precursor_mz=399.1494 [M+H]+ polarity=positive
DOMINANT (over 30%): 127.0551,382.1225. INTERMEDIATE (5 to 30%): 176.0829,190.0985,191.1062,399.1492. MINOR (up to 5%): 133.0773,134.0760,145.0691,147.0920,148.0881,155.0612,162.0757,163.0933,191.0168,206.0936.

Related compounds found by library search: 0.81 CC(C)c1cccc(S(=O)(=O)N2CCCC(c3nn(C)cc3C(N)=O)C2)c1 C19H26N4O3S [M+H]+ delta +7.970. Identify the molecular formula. C20H22N4O3S. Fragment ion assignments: 382.1225 C20H20N3O3S+, 191.0168 C10H7O2S+, 190.0985 C10H12N3O+, 176.0829 C9H10N3O+, 147.0920 C9H11N2+, 133.0773 C8H9N2+, 127.0551 C10H7+. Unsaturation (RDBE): 12. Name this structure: 1-methyl-3-[1-(naphthalene-1-sulfonyl)piperidin-3-yl]-1H-pyrazole-4-carboxamide. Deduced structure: Cn1cc(C(N)=O)c(C2CCCN(S(=O)(=O)c3cccc4ccccc34)C2)n1. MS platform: Bruker timsTOF Pro 2. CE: stepped 20/40/60 eV. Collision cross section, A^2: 191.0.
